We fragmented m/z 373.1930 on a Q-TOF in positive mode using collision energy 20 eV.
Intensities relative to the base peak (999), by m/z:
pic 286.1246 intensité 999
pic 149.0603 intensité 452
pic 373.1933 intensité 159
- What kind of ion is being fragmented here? [M+H]+
- State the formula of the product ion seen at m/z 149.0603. C9H9O2+
- Molecular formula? C21H25FN2O3
- Index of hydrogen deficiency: 10
- Which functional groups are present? amide, methoxy, tertiary amine, benzene ring, morpholine, aryl fluoride
- Name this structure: N-[2-(4-fluorophenyl)-2-(morpholin-4-yl)ethyl]-3-(methoxymethyl)benzamide
- Structure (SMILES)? COCc1cccc(C(=O)NCC(c2ccc(F)cc2)N2CCOCC2)c1
